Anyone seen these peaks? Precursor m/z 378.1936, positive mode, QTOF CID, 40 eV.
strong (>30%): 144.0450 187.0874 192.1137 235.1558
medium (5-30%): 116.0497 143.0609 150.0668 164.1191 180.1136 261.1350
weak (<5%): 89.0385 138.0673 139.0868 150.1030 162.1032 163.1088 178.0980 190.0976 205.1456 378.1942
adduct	[M+H]+
candidate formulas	C16H26F3N5S (+0.6 ppm), C18H32FNO2S2 (+1.3 ppm), C21H23N5O2 (+3.0 ppm), C16H24ClN9 (+5.3 ppm), C18H29F2NO3S (+7.2 ppm); 58 CHNOPSFCl formulas within 10 ppm
formula	C21H23N5O2
fragments	261.1350 C13H17N4O2+, 235.1558 C12H19N4O+, 192.1137 C10H14N3O+, 187.0874 C11H11N2O+, 180.1136 C9H14N3O+, 164.1191 C9H14N3+, 150.0668 C7H8N3O+, 144.0450 C9H6NO+
smiles	O=C(c1cc2ccccc2[nH]1)N1CCOC(c2ccnc(N3CCCC3)n2)C1
name	2-{2-[2-(pyrrolidin-1-yl)pyrimidin-4-yl]morpholine-4-carbonyl}-1H-indole
